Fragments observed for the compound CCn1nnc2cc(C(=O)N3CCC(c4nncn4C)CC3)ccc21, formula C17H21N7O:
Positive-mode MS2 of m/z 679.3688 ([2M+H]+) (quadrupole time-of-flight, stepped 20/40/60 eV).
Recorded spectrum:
peak_mz <- c(118.0296, 165.1142, 174.0665, 340.1883)
rel_int <- c(5, 3, 35, 100)
